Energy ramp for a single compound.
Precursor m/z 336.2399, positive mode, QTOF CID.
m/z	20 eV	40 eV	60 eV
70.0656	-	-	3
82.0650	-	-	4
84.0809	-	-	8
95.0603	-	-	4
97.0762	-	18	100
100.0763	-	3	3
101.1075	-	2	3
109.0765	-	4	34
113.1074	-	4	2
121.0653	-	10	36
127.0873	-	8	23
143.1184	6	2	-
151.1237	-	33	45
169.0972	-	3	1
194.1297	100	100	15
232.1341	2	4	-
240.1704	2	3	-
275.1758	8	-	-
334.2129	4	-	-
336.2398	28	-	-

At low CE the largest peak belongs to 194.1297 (C10H16N3O+); by high CE, 97.0762 (C5H9N2+) is largest.
adduct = [M+H]+
fragments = 194.1297 C10H16N3O+, 151.1237 C9H15N2+, 127.0873 C6H11N2O+, 109.0765 C6H9N2+, 97.0762 C5H9N2+
formula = C17H29N5O2
smiles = CC(=O)N1CCCN(C(=O)NCC(C)Cn2nc(C)cc2C)CC1
